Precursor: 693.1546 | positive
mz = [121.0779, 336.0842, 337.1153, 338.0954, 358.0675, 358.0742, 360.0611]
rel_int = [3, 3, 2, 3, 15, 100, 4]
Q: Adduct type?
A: [2M+Na]+
Q: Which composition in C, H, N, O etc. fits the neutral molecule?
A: C16H17NO5S
Q: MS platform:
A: Bruker timsTOF Pro 2
Q: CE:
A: 20 eV
Q: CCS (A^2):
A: 250.0
